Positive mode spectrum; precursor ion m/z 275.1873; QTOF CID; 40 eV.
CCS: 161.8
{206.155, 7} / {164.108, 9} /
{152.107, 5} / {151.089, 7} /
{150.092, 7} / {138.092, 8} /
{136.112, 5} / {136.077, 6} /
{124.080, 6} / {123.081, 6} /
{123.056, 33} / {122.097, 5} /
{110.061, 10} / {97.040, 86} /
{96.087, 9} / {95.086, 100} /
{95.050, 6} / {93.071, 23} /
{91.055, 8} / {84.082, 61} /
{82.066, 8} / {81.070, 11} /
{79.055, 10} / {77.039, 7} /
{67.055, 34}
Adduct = [M+H]+
Candidate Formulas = C12H23FN4O2 (-1.8 ppm), C15H22N4O (+2.4 ppm), C10H22F4N4 (+7.2 ppm), C8H19FN10 (+8.0 ppm); 9 CHNOPSFCl formulas within 10 ppm
Formula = C15H22N4O
Fragments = 164.108 C10H14NO+; 110.061 C6H8NO+; 95.086 C7H11+; 93.071 C7H9+; 84.082 C5H10N+; 81.070 C6H9+; 79.055 C6H7+; 67.055 C5H7+
Smiles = O=C(C(C1CC1)C1CC1)N1CCC(n2ccnn2)CC1
